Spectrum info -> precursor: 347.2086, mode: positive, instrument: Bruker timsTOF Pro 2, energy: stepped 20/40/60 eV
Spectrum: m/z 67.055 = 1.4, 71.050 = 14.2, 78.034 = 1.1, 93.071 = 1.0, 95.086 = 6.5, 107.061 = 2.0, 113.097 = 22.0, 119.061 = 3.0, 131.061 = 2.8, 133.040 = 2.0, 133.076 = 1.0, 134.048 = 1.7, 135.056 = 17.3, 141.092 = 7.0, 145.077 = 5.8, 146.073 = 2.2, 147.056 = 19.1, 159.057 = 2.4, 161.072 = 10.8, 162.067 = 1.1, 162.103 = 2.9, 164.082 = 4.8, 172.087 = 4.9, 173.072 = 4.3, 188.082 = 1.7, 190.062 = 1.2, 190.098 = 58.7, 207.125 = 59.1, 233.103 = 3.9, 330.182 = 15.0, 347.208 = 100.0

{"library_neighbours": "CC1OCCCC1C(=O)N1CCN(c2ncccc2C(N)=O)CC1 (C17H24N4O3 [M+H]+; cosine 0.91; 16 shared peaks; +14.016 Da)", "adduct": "[M+H]+", "formula": "C18H26N4O3", "precursor_ion": "C18H27N4O3+", "fragments": "207.125 C10H15N4O+, 190.098 C10H12N3O+, 147.056 C8H7N2O+, 135.056 C7H7N2O+, 113.097 C7H13O+", "rdbe": "8", "smiles": "CCC1OCCCC1C(=O)N1CCN(c2ncccc2C(N)=O)CC1", "name": "2-[4-(2-ethyloxane-3-carbonyl)piperazin-1-yl]pyridine-3-carboxamide"}
